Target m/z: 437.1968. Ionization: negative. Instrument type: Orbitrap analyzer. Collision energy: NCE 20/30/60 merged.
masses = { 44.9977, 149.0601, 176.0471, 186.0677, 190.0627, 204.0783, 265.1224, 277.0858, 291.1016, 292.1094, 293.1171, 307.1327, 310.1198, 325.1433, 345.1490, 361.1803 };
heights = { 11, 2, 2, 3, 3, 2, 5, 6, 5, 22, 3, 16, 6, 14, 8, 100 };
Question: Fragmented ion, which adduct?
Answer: [M+HCOO]-
Question: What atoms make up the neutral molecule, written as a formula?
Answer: C22H29FO5
Question: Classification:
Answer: Hydroxysteroids
Question: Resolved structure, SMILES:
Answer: CC1CC2C3CCC4=CC(=O)C=CC4(C)C3(F)C(O)CC2(C)C1(O)C(=O)CO
